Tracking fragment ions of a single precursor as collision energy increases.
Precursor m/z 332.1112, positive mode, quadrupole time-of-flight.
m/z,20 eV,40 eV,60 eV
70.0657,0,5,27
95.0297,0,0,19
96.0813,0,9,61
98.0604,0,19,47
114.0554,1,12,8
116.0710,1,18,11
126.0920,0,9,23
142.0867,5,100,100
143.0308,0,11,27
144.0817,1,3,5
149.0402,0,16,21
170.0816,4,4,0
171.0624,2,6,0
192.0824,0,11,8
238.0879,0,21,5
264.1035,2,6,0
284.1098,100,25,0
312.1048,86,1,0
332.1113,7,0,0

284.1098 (C14H16F2NO3+) rules the low-energy spectrum, and 142.0867 (C7H12NO2+) rules the high-energy one.
How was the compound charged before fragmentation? [M+H]+
Assigned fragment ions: 312.1048 C15H16F2NO4+, 284.1098 C14H16F2NO3+, 149.0402 C9H6FO+, 143.0308 C7H5F2O+, 142.0867 C7H12NO2+, 126.0920 C7H12NO+, 116.0710 C5H10NO2+, 114.0554 C5H8NO2+
Give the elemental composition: C15H16F3NO4
SMILES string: CC(Oc1ccccc1C(F)(F)F)C(=O)N1CCC(C(=O)O)C1
